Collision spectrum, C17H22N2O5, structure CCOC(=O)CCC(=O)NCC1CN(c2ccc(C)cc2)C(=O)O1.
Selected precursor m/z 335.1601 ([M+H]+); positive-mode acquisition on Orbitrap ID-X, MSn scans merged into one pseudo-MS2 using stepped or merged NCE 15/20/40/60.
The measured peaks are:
{"data": [[55.018,9],[56.049,7],[65.038,5],[73.028,13],[77.038,7],[91.054,6],[101.023,28],[103.054,7],[120.081,11],[129.055,18],[130.065,26],[131.073,35],[138.055,4],[146.096,67],[245.128,5],[289.119,100]]}
